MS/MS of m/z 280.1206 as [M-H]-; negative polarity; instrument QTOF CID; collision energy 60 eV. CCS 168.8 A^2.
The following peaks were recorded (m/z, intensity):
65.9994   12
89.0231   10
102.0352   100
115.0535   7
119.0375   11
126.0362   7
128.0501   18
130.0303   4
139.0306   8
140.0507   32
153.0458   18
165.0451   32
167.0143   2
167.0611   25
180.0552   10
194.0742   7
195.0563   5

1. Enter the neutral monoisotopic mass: 281.1277
2. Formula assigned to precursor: C15H14N5O-
3. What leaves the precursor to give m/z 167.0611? C4H7N3O
4. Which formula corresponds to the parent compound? C15H15N5O
5. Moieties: amide; nitrile; benzene ring
6. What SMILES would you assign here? CCn1nncc1C(=O)NC1(c2cccc(C#N)c2)CC1
